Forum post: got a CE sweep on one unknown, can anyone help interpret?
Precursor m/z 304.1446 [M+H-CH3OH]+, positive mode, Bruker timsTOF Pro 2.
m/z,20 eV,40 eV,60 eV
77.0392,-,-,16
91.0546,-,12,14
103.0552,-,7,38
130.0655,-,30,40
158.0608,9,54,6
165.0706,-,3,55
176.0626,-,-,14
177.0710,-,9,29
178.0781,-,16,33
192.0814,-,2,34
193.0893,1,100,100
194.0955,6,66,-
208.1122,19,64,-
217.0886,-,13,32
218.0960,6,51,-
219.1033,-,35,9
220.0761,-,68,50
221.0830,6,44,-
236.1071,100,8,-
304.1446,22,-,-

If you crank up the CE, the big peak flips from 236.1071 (C16H14NO+) to 193.0893 (C14H11N+).
- Formula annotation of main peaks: 236.1071 C16H14NO+, 221.0830 C15H11NO+, 220.0761 C15H10NO+, 219.1033 C16H13N+, 218.0960 C16H12N+, 217.0886 C16H11N+, 208.1122 C15H14N+, 194.0955 C14H12N+
- What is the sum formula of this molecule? C20H21N3O2
- Proposed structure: COC(C)(C(=O)Nc1cccc(Cn2cccn2)c1)c1ccccc1
